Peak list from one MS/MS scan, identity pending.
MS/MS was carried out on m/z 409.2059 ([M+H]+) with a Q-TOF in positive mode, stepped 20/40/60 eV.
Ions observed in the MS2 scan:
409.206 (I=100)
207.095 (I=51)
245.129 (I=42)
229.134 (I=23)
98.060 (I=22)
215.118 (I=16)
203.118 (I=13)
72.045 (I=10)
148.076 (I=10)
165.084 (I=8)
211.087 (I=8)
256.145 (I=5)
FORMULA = C20H26F2N4O3
SMILES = c1cc(OC)cc(-n2nc(C)c(C3COCCN3CC(=O)NCC(F)F)c2C)c1
